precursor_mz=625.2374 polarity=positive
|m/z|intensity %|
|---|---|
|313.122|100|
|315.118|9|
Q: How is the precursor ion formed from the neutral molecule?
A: [2M+H]+
Q: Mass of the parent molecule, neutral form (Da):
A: 312.1144
Q: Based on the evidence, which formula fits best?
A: C14H20N2O4S
Q: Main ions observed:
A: 313.122 C14H21N2O4S+
Q: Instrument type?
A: Bruker timsTOF Pro 2
Q: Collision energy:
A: 20 eV
Q: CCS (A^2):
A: 230.1
